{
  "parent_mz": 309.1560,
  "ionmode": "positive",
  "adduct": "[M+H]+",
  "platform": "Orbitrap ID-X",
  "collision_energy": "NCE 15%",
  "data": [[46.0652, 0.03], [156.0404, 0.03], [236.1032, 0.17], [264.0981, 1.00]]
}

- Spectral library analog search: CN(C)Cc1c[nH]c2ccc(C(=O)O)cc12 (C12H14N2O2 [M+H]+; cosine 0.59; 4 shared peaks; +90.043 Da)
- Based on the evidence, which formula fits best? C14H20N4O4
- Give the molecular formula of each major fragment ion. 264.0981 C12H14N3O4+, 236.1032 C11H14N3O3+, 46.0652 C2H8N+
- What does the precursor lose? C2H7N (dimethylamine or ethylamine) to 264.0981
- Structural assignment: CN(C)C(=O)C1(CNC(=O)c2cc(C(=O)O)[nH]n2)CCCC1
